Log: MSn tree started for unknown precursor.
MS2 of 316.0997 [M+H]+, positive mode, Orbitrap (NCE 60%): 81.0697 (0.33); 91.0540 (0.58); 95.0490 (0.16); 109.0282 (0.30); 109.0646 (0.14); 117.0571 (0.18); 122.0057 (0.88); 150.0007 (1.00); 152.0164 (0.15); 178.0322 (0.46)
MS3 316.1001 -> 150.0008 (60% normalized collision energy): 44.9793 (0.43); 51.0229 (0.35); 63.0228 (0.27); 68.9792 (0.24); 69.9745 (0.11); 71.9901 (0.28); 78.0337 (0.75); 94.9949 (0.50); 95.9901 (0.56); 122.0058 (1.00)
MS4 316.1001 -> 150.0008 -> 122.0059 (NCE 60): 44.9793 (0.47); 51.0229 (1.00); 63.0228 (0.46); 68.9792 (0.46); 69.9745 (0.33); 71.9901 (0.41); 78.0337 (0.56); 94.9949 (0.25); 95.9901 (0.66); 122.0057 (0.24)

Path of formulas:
C17H18NO3S+ -(C10H14O2)-> C7H4NOS+ -(CO)-> C6H4NS+
formula	C17H17NO3S
smiles	CCOc1ccc(OCCSc2nc3ccccc3o2)cc1
